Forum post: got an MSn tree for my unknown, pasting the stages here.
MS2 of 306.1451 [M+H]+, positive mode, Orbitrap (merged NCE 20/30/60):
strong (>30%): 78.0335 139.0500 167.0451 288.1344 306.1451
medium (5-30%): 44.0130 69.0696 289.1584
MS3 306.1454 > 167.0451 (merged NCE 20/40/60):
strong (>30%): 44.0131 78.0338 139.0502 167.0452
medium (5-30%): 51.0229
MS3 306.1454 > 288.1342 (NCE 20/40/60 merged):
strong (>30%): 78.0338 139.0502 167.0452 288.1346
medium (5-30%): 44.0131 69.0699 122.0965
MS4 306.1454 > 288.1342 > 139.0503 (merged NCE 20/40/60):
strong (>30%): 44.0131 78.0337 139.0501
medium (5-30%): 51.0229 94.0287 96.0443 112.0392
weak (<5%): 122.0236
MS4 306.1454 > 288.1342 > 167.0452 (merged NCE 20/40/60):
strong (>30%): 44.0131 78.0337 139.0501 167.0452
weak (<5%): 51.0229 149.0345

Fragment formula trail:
C15H20N3O4+ -(H2O)-> C15H18N3O3+
{"formula": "C15H19N3O4", "smiles": "NC(=O)c1ccc(C(=O)N2CCC(CCC(=O)O)CC2)nc1"}
